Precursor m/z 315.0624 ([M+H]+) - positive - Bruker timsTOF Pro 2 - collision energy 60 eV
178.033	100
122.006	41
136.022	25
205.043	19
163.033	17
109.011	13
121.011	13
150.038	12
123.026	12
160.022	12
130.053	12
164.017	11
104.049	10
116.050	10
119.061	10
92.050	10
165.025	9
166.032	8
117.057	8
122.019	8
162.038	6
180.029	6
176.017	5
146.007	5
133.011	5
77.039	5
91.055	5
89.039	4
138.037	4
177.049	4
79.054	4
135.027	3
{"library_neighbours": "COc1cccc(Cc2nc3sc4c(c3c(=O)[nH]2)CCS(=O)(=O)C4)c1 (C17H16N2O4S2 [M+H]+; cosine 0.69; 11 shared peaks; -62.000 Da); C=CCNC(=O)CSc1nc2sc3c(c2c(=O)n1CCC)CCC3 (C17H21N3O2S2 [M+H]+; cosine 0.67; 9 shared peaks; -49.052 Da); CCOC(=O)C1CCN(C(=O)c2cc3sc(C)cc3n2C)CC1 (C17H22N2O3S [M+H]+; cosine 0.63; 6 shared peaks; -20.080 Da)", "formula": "C16H14N2OS2", "fragments": "205.043 C10H9N2OS+, 163.033 C8H7N2S+, 123.026 C7H7S+, 121.011 C7H5S+, 109.011 C6H5S+", "smiles": "O=c1[nH]c(CSc2ccccc2)nc2sc3c(c12)CCC3"}
